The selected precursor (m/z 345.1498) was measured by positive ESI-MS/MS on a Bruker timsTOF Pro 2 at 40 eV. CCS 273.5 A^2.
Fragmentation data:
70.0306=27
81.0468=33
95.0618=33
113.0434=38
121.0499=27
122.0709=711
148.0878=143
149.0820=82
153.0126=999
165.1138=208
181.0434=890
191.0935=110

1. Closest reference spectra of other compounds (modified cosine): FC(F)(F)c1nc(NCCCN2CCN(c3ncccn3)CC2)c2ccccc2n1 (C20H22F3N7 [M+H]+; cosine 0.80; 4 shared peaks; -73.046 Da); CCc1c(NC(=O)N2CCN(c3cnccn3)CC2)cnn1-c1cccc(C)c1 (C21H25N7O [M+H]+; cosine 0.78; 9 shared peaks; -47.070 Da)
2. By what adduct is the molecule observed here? [M+H]+
3. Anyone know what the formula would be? C16H20N6OS
4. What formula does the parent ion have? C16H21N6OS+
5. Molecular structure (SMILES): O=C(Nc1nc(C2CCC2)cs1)N1CCN(c2ncccn2)CC1
